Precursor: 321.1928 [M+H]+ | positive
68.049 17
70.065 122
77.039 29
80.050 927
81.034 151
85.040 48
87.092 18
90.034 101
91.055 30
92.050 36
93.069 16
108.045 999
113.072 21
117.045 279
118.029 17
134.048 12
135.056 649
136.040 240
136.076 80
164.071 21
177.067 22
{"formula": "C16H24N4O3", "fragments": "135.056 C7H7N2O+; 108.045 C6H6NO+; 80.050 C5H6N+", "rdbe": "7", "smiles": "CCNC(=O)N1CCC(NC(=O)Cc2cccc(OCC)n2)C1", "instrument": "Bruker timsTOF Pro 2", "collision_energy": "60 eV", "ccs": "176.2"}
